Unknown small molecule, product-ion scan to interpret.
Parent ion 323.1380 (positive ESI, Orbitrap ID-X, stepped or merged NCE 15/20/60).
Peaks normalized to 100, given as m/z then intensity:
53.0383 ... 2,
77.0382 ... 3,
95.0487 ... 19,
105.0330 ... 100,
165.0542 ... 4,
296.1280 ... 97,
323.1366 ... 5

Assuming [M+H]+, what neutral mass results? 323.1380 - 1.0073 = 322.1307 Da.
Candidate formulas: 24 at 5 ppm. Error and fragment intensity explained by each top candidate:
C13H19N6O2P 0.0 ppm, 55%
C14H19ClN6O -0.5 ppm, 55%
C9H16F2N8O3 -1.9 ppm, 100%
C19H18N2O3 -3.2 ppm, 100%
C10H20FN6O3P -3.5 ppm, 100%
Candidate C19H18N2O3 preferred (-3.2 ppm, RDBE 12); candidates such as C9H16F2N8O3 achieve the same coverage only with more heteroatom kinds.
Main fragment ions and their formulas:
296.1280 C18H18NO3+, loss of hydrogen cyanide (CHN)
105.0330 C7H5O+, loss of C12H14N2O2; benzoyl
95.0487 C6H7O+, loss of C13H12N2O2
Rough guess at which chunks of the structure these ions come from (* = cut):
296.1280 *C1c2cc(OC)c(OC)cc2CCN1C(=O)c1ccccc1
105.0330 *C(=O)c1ccccc1
We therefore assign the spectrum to COc1cc2c(cc1OC)C(C#N)N(C(=O)c1ccccc1)CC2, a compound of formula C19H18N2O3.
Without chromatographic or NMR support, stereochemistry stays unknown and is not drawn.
